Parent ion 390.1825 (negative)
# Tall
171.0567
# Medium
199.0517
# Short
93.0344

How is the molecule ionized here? [M-H]-. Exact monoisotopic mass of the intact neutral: 391.1896. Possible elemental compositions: C23H25N3O3 (+0.5 ppm), C19H29F3NO2P (+2.5 ppm), C18H26ClN7O (+2.7 ppm), C12H28ClF2N7O3 (-3.2 ppm), C13H32ClFN5O3P (-4.5 ppm); 40 CHNOPSFCl formulas within 5 ppm. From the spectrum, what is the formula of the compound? C23H25N3O3. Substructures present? amide, benzene ring, piperidine, pyrimidine. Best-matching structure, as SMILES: O=C(CCc1nc2ccccc2c(=O)[nH]1)N1CCC(COc2ccccc2)CC1. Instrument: Orbitrap ID-X. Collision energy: 60% (normalized).
